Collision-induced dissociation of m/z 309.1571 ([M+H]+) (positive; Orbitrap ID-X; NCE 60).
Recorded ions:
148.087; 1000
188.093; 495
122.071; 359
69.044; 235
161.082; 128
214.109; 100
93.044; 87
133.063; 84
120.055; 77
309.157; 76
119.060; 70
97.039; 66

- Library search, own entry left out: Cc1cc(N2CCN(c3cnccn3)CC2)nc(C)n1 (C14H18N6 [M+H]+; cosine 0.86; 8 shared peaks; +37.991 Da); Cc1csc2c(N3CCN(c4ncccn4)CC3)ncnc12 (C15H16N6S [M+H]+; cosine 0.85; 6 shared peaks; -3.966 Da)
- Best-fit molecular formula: C15H16N8
- Top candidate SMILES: c1cnc(N2CCN(c3cc(-n4ccnc4)ncn3)CC2)nc1
